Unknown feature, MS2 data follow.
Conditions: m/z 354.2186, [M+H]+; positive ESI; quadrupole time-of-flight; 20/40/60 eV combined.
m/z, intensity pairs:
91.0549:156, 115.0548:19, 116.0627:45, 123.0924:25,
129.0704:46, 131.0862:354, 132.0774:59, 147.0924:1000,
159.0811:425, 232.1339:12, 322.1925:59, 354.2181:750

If [M+H]+ is correct, the neutral compound is 354.2186 - 1.0073 = 353.2113 Da.
Mass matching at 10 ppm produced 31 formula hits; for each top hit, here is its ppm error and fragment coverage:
C18H28FN3O3 -0.4 ppm, 97%
C21H27N3O2 +2.8 ppm, 100%
C18H31N3O2S -6.7 ppm, 97%
C14H24FN9O +7.2 ppm, 94%
Coverage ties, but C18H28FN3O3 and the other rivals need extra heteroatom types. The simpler C21H27N3O2 is right (+2.8 ppm; RDBE 10).
Assign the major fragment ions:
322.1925 C20H24N3O+, loss of methanol (CH4O)
159.0811 C11H11O+, loss of C10H17N3O
147.0924 C9H11N2+, loss of C12H17NO2
131.0862 C10H11+, loss of C11H17N3O2
129.0704 C10H9+, loss of C11H19N3O2
116.0627 C9H8+, loss of C12H20N3O2
91.0549 C7H7+, loss of C14H21N3O2; benzyl/tropylium
Bond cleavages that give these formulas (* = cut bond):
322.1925 *C1CC(c2nc(C)c(C)[nH]2)N(C(=O)c2cccc3c2CCCC3)C1
159.0811 *C(=O)c1cccc2c1CCCC2
131.0862 *c1cccc2c1CCCC2
129.0704 *c1cccc2c1CCCC2
The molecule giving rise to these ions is COC1CC(c2nc(C)c(C)[nH]2)N(C(=O)c2cccc3c2CCCC3)C1 (C21H27N3O2).
